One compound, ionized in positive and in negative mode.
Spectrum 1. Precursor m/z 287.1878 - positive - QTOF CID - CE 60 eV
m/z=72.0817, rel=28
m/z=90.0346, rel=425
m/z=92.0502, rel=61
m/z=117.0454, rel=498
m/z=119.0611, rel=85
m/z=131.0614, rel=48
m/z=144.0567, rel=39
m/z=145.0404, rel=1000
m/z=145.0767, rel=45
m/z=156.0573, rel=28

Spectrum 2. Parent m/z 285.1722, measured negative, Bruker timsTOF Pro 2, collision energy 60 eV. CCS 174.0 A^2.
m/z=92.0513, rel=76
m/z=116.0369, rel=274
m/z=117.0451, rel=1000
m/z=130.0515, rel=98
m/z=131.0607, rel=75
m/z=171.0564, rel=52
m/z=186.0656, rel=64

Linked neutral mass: 286.1805 from 287.1878 as [M+H]+; 286.1795 from 285.1722 as [M-H]-
formula: C16H22N4O
fragments: from the [M-H]- precursor, 186.0656 C10H8N3O-, 171.0564 C10H7N2O-, 117.0451 C7H5N2-, 116.0369 C7H4N2-, 92.0513 C6H6N-
smiles: CCCN1CCCN(C(=O)c2nc3ccccc3[nH]2)CC1
